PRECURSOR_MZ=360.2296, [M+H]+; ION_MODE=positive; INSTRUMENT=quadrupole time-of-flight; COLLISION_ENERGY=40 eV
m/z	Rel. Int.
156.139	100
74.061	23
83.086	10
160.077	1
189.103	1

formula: C20H29N3O3
smiles: Cc1cc(C)cc(OCc2noc(CN(CCO)C3CCCCC3)n2)c1
